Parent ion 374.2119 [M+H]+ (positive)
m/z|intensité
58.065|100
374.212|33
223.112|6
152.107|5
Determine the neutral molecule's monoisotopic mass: 373.2042. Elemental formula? C25H27NO2. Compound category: Phenylpropanoids and polyketides > Stilbenes. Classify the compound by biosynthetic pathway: Shikimates and Phenylpropanoids; Flavonoids; Chalcones. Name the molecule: Endoxifen. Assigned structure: CCC(=C(c1ccc(O)cc1)c1ccc(OCCNC)cc1)c1ccccc1. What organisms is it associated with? Homo sapiens. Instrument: Orbitrap ID-X. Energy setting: NCE 20.
